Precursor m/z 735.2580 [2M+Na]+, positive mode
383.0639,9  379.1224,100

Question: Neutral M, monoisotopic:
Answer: 356.1336
Question: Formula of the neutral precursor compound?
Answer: C20H18F2N2O2
Question: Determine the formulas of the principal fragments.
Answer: 379.1224 C20H18F2N2NaO2+
Question: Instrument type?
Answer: Bruker timsTOF Pro 2
Question: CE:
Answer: stepped 20/40/60 eV
Question: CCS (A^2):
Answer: 254.5
